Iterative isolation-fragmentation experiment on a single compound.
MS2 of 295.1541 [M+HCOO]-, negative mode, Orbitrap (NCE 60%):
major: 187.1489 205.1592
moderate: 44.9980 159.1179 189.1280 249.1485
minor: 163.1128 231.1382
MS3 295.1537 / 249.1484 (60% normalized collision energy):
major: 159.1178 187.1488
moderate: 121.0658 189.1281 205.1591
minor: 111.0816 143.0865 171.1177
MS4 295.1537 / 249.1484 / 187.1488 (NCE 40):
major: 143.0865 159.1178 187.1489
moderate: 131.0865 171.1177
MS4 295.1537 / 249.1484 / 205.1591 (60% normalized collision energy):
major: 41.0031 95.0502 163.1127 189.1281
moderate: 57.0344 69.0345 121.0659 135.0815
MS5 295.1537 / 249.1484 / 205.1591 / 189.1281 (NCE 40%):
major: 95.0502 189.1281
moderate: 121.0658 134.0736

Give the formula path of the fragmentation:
C16H23O5-, minus CH2O2 gives C15H21O3-, minus CH2O3 gives C14H19-
C16H23O5-, minus CH2O2 gives C15H21O3-, minus CO2 gives C14H21O-, minus CH4 gives C13H17O-
FORMULA	C15H22O3
SMILES	CC1CCC2C(C(=O)O)=CC3(O)CC(C)(C)CC123
